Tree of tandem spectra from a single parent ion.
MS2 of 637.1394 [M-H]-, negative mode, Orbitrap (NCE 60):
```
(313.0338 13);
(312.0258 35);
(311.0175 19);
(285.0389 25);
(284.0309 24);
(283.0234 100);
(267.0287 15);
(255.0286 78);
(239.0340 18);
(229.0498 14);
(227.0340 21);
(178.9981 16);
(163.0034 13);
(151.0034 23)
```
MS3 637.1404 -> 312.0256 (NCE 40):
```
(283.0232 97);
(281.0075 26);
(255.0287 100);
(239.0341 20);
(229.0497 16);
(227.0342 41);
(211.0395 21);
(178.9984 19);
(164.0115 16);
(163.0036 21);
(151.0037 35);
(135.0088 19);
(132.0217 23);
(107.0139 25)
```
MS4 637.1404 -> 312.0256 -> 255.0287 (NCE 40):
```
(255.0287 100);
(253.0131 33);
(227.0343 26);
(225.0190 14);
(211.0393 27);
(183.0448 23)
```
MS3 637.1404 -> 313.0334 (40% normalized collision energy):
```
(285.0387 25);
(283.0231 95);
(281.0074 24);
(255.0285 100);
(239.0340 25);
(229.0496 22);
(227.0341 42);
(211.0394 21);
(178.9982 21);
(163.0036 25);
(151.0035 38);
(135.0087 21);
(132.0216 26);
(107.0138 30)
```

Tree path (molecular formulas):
C28H29O17- -(C12H21O10)-> C16H8O7- -(C2HO2)-> C14H7O5-
C28H29O17- -(C12H20O10)-> C16H9O7-
Question: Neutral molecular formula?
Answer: C28H30O17
Question: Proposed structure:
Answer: O=c1c(OC2OC(CO)C(O)C(O)C2OC2OC(CO)C(O)C(O)C2O)c(-c2ccc(O)cc2)oc2cc3c(c(O)c12)OCO3
